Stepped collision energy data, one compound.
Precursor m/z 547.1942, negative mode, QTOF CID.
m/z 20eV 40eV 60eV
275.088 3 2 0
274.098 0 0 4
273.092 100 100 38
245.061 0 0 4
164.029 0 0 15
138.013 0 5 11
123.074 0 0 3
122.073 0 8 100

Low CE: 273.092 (C12H13N6S-) most intense. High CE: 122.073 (C6H8N3-) most intense.
Question: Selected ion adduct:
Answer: [2M-H]-
Question: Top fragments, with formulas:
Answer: 273.092 C12H13N6S-, 164.029 C7H6N3S-, 138.013 C5H4N3S-, 122.073 C6H8N3-
Question: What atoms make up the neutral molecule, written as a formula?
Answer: C12H14N6S
Question: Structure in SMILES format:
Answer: N#Cc1c(C)nsc1N1CCC(c2n[nH]c(C)n2)C1
